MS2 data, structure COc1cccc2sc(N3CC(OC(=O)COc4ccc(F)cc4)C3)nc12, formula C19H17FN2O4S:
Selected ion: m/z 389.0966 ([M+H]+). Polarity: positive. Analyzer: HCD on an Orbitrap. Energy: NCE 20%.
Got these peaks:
181.043  0.02 <C8H9N2OS+>; 193.043  0.06 <C9H9N2OS+>; 207.059  0.03 <C10H11N2OS+>; 219.059  1.00 <C11H11N2OS+>; 220.030  0.03 <C10H8N2O2S+>; 237.069  0.35 <C11H13N2O2S+>; 389.096  0.50 <C19H18FN2O4S+>
